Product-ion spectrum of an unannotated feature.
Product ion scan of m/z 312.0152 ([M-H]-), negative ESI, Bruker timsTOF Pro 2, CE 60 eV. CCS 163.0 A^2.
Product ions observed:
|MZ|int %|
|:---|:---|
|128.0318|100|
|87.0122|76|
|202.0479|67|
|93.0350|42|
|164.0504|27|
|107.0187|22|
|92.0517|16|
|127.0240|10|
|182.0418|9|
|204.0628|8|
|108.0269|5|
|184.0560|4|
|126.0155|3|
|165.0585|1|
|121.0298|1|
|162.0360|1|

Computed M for [M-H]-: 312.0152 + 1.0073 = 313.0225
72 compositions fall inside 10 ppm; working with C13H9F2NO4S (+1.4 ppm; RDBE 9).
Key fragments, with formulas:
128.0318 C6H4F2N-, loss of C7H4O4S
126.0155 C6H2F2N-, loss of C7H6O4S
93.0350 C6H5O-, loss of C7H3F2NO3S
Observed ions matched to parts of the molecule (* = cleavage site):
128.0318 *Nc1ccc(F)c(F)c1
126.0155 *Nc1ccc(F)c(F)c1
Solution: 4-[(3,4-difluorophenyl)sulfamoyl]benzoic acid (C13H9F2NO4S), SMILES O=C(O)c1ccc(S(=O)(=O)Nc2ccc(F)c(F)c2)cc1.
